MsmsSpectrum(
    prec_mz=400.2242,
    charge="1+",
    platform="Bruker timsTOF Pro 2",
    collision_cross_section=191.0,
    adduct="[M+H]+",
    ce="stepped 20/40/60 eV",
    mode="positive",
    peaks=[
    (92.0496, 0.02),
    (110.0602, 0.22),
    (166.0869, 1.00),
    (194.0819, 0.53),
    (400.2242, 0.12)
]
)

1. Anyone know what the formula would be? C22H29N3O4
2. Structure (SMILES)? OC(C)(Cn1ccc(C)cc1=O)C(=O)N1CCN(c2ccccc2OCC)CC1
